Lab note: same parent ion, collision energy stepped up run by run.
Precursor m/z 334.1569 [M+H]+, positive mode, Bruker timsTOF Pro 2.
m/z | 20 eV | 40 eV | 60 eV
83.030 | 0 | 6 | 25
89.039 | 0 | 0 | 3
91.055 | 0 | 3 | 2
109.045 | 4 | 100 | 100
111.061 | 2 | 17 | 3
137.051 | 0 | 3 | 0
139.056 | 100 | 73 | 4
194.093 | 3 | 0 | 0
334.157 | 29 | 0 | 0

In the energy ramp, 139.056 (C8H8FO+) starts as the base peak and 109.045 (C7H6F+) ends as it.
Assign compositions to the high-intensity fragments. 139.056 C8H8FO+, 111.061 C7H8F+, 109.045 C7H6F+, 83.030 C5H4F+. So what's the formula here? C17H20FN3O3. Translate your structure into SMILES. COc1ccc(F)cc1CN1CCN(C(=O)c2cc(C)no2)CC1.
